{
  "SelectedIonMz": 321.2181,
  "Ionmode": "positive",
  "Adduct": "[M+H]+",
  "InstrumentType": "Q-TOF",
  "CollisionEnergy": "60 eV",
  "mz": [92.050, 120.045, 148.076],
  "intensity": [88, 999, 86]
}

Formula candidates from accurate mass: C16H33O4P (-2.6 ppm), C18H28N2O3 (+2.6 ppm), C16H25FN6 (-5.2 ppm); 15 CHNOPSFCl formulas within 10 ppm
Neutral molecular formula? C18H28N2O3
Top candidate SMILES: CC(C)(CNC(=O)c1cc[nH]c1C1CCC1)C1(O)CCOCC1
